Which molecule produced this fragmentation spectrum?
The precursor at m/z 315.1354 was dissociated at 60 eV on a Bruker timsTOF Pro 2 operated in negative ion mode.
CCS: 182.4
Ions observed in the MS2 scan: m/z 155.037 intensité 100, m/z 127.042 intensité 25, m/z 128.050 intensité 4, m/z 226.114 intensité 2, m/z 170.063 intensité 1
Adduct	[M-H]-
Neutral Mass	316.1423
Precursor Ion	C17H19N2O4-
Formula	C17H20N2O4
Rdbe	9
Name	2-{4-[2-(1-methyl-1H-indol-3-yl)acetyl]morpholin-2-yl}acetic acid
Smiles	Cn1cc(CC(=O)N2CCOC(CC(=O)O)C2)c2ccccc21
